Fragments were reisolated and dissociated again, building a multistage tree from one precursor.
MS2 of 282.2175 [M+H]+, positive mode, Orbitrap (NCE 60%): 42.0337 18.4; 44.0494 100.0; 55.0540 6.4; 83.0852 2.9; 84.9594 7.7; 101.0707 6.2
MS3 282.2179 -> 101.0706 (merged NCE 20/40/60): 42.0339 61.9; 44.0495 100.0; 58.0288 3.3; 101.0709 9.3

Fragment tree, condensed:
C15H28N3O2+ -(C11H19NO)-> C4H9N2O+
Question: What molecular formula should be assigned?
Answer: C15H27N3O2
Question: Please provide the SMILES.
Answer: CCCC1CCCCC1CNC(=O)N1CC(=O)N(C)C1
